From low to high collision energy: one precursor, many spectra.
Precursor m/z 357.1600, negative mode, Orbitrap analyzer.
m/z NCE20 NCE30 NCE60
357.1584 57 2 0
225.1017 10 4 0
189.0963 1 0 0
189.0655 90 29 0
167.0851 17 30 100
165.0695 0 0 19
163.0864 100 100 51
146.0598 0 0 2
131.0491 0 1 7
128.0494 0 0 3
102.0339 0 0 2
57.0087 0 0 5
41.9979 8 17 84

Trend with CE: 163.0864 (C9H11N2O-) dominant early, 167.0851 (C13H11-) dominant late.
adduct: [M-H]-
formula: C23H22N2O2
class: Benzenoids > Benzene and substituted derivatives > Diphenylmethanes
smiles: O=C(CCc1ccccc1)NNC(=O)C(c1ccccc1)c1ccccc1
